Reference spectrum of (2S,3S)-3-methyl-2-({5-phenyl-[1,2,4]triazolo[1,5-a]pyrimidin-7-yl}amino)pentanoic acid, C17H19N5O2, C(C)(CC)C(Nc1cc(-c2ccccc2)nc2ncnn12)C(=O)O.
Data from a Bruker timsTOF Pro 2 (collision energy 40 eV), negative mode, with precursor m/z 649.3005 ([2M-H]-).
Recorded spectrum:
195.068 100 C11H7N4-
210.078 10 C11H8N5-
223.086 4
280.157 15 C16H18N5-
324.146 74 C17H18N5O2-
CCS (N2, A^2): 250.5
